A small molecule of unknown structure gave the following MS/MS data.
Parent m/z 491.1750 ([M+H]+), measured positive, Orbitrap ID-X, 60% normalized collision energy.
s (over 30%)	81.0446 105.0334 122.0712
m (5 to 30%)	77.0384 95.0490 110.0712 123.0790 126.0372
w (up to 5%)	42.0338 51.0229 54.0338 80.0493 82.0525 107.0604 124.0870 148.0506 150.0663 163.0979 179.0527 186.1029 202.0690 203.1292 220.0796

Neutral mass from [M+H]+: 491.1750 - 1.0073 = 490.1677 Da.
189 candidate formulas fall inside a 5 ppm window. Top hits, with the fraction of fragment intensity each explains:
C18H28ClFN8O3S -0.1 ppm, 100%
C26H26N4O4S +0.5 ppm, 100%
C19H26N10O2S2 -0.9 ppm, 100%
C24H28F2N4OS2 +0.9 ppm, 100%
Fragment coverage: C26H26N4O4S equals C19H26N10O2S2. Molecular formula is C26H26N4O4S (+0.5 ppm, RDBE 16).
MS2 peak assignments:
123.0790 C6H9N3+, loss of C20H18NO4S
122.0712 C6H8N3+, loss of C20H19NO4S
110.0712 C5H8N3+, loss of C21H19NO4S
105.0334 C7H5O+, loss of C19H22N4O3S; benzoyl
95.0490 C6H7O+, loss of C20H20N4O3S
Observed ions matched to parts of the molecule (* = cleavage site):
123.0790 *Cc1cnc(C)nc1N
122.0712 *Cc1cnc(C)nc1N
110.0712 *c1cnc(C)nc1N
It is Bentiamine, C26H26N4O4S; SMILES string CC(=C(CCOC(=O)c1ccccc1)SC(=O)c1ccccc1)N(C=O)Cc1cnc(C)nc1N.
Without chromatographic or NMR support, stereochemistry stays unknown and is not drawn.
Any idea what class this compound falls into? Benzoic acids and derivatives
